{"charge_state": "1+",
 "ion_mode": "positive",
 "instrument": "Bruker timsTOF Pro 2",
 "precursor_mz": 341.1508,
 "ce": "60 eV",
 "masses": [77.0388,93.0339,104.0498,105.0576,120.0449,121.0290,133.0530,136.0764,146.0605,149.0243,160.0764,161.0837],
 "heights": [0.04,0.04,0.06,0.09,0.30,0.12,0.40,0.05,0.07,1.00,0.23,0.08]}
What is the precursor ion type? [M+H]+
Composition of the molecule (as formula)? C19H20N2O4
Deduced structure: COc1ccccc1N1CCC(NC(=O)c2cccc3c2OCO3)C1
